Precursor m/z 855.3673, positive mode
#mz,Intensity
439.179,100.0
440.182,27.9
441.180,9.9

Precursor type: [2M+Na]+. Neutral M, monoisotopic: 416.1882. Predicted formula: C21H28N4O3S. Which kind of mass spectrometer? Bruker timsTOF Pro 2. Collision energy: 40 eV. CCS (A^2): 279.6.
